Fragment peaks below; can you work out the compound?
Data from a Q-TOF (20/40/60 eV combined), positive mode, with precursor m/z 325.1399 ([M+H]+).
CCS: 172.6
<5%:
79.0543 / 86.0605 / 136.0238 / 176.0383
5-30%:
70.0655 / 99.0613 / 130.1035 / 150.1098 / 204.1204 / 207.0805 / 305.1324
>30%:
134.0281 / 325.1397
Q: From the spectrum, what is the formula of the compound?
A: C13H22F2N2O3S
Q: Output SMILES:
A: CN(C(=O)CCN1CCCS1(=O)=O)C1CCC(F)(F)CC1
